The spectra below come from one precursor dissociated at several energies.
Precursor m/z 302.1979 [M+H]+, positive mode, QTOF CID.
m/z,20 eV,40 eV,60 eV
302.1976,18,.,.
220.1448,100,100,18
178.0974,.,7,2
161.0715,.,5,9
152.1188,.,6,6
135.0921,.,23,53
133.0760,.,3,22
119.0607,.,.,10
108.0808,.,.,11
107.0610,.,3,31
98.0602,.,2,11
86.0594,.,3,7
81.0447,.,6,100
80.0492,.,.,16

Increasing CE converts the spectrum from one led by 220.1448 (C12H18N3O+) to one led by 81.0447 (C4H5N2+).
Q: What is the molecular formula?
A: C16H23N5O
Q: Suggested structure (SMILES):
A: Cc1nccn1CCCC(=O)N1CCCC(c2ccn[nH]2)C1
